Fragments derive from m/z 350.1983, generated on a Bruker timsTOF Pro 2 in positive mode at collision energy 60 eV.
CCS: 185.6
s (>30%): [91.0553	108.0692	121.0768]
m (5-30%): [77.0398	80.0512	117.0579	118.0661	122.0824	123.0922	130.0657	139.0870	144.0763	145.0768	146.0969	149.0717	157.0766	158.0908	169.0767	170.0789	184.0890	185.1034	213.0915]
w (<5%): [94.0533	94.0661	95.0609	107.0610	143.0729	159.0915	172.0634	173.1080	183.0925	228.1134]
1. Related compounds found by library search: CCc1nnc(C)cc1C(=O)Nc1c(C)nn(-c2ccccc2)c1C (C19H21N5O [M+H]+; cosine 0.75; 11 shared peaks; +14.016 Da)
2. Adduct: [M+H]+
3. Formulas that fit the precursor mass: C14H28ClF4N3 (+0.7 ppm), C20H23N5O (+2.2 ppm), C15H29FN3O3P (-5.8 ppm), C9H25F2N7O5 (+7.2 ppm), C18H33Cl2NO (-8.3 ppm); 29 CHNOPSFCl formulas within 10 ppm
4. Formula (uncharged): C20H23N5O
5. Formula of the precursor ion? C20H24N5O+
6. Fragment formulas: 213.0915 C12H11N3O+, 169.0767 C11H9N2+, 149.0717 C8H9N2O+, 123.0922 C7H11N2+, 121.0768 C7H9N2+, 108.0692 C6H8N2+, 91.0553 C7H7+, 77.0398 C6H5+
7. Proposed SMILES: CCc1nnc(C)cc1C(=O)Nc1cnn(-c2ccccc2C)c1CC
